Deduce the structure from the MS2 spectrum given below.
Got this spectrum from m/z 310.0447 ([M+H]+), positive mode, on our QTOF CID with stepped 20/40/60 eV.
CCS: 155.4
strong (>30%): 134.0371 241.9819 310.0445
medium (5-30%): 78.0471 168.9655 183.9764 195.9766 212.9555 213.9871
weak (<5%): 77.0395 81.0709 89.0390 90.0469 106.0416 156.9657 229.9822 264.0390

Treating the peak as [M+H]+ leaves a neutral of 310.0447 - 1.0073 = 309.0374 Da.
Elemental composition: C14H16BrNO2, +3.2 ppm, RDBE 7.
Candidate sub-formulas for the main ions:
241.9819 C9H9BrNO2+, loss of C5H8
213.9871 C8H9BrNO+, loss of C6H8O
212.9555 C8H6BrO2+, loss of C6H11N
195.9766 C8H7BrN+, loss of C6H10O2
183.9764 C7H7BrN+, loss of C7H10O2
168.9655 C7H6Br+, loss of C7H11NO2
134.0371 C8H6O2+, loss of C6H11BrN
106.0416 C7H6O+, loss of C7H11BrNO
78.0471 C6H6+, loss of C8H11BrNO2
Structural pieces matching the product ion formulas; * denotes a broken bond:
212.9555 *C(C(=O)O)c1ccccc1Br
168.9655 *C(*)c1ccccc1Br
134.0371 *c1ccccc1C(*)C(=O)O
78.0471 *c1ccccc1*
Confirmed: O=C(O)C(c1ccccc1Br)N1CCC2CC2C1 (C14H16BrNO2).
